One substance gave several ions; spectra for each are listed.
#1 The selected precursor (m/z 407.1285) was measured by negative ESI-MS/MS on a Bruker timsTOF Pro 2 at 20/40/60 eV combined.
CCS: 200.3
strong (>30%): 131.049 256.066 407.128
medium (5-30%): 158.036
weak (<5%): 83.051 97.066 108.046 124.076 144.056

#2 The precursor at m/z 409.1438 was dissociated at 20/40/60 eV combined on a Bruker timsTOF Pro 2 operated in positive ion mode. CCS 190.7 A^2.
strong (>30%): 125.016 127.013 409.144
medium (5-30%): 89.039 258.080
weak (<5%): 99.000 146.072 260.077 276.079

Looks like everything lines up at 408.1358 from 407.1285 as [M-H]-, 408.1365 from 409.1438 as [M+H]+ neutral.
Composition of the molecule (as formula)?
C22H21ClN4O2
Annotated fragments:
from the [M-H]- precursor, 256.066 C14H11ClN3-, 158.036 C8H4N3O-
Write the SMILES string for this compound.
Cc1noc(C)c1CCC(=O)Nc1nc2ccccc2n1Cc1ccc(Cl)cc1
